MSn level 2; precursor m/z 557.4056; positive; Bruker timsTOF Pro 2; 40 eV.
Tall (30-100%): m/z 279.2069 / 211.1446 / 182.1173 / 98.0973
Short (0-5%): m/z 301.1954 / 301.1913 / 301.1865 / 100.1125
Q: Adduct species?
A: [2M+H]+
Q: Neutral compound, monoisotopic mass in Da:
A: 278.1994
Q: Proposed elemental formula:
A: C16H26N2O2
Q: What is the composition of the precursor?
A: C32H53N4O4+
Q: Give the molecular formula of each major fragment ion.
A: 279.2069 C16H27N2O2+; 211.1446 C11H19N2O2+; 182.1173 C10H16NO2+; 98.0973 C6H12N+
Q: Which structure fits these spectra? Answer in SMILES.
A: C=C(C)CN(CC)C(=O)C1CC(=O)N(C2CCCC2)C1
